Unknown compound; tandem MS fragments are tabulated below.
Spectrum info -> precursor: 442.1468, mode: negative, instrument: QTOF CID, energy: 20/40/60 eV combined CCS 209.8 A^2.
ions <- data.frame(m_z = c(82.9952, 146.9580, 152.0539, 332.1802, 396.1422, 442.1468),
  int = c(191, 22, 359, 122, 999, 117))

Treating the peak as [M+HCOO]- leaves a neutral of 442.1468 - 44.9982 = 397.1486 Da.
116 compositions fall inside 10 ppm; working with C18H27N3O3S2 (-2.0 ppm; RDBE 7).
Top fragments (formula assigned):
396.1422 C18H26N3O3S2-, loss of formic acid from the adduct (CH2O2)
332.1802 C18H26N3OS-, loss of CH2O4S
152.0539 C8H10NS-, loss of C11H18N2O5S
82.9952 C4H3S-, loss of C15H25N3O5S
Correct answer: C=C(C)CN1CCC(NC(=O)NC2CC(C)S(=O)(=O)c3sccc32)CC1 with formula C18H27N3O3S2
